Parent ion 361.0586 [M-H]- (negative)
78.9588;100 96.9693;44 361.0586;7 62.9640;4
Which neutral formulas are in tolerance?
C16H15N2O6P (-2.5 ppm), C23H13ClF2 (-4.2 ppm), C13H11ClN8O3 (+4.5 ppm); 69 CHNOPSFCl formulas within 5 ppm
Empirical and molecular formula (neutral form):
C16H15N2O6P
Which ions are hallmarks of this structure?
96.9693 = dihydrogen phosphate; 78.9588 = metaphosphate
Which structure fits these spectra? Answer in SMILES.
O=C1NC(c2ccccc2)(c2ccccc2)C(=O)N1COP(=O)(O)O
What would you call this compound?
Fosphenytoin
Instrument:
Orbitrap ID-X, MSn scans merged into one pseudo-MS2
Energy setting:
NCE 15/20/30/40/60 merged
